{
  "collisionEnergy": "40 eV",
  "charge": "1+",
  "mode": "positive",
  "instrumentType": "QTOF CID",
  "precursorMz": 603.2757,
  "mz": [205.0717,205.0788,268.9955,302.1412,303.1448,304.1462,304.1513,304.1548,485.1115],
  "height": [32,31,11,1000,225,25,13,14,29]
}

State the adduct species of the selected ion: [2M+H]+. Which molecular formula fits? C15H16FN5O. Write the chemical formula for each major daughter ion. 302.1412 C15H17FN5O+.
